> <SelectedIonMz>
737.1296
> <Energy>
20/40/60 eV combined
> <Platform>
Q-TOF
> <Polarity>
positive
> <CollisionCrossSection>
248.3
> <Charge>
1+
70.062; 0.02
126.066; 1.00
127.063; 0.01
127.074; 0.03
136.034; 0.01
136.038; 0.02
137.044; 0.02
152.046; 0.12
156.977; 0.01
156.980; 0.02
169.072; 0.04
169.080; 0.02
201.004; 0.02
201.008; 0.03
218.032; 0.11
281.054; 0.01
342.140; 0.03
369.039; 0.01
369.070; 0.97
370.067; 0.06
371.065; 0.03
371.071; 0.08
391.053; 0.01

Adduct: [2M+H]+
Neutral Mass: 368.0613
Formula: C14H16N4O4S2
Rdbe: 9
Groups: sulfone, urea, thiophene
Smiles: c1(=O)c(NC(=O)NC2CC(C)S(=O)(=O)c3sccc32)nccn1C
